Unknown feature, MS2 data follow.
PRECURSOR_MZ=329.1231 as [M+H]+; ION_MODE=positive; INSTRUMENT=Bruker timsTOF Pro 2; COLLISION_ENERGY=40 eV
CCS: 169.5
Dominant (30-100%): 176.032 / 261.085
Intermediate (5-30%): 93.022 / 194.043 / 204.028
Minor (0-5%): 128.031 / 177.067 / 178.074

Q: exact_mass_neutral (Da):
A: 328.1147
Q: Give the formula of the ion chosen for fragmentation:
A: C14H16F3N4O2+
Q: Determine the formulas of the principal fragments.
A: 261.085 C11H12F3N2O2+; 204.028 C8H5F3NO2+; 176.032 C7H5F3NO+
Q: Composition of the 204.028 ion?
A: C8H5F3NO2+
Q: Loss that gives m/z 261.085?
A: C3H4N2
Q: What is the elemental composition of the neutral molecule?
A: C14H15F3N4O2
Q: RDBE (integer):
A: 8
Q: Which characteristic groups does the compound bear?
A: amide, pyridine, pyrazole, trifluoromethyl
Q: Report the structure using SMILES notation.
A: CN(CCn1cccn1)C(=O)c1cccc(OCC(F)(F)F)n1
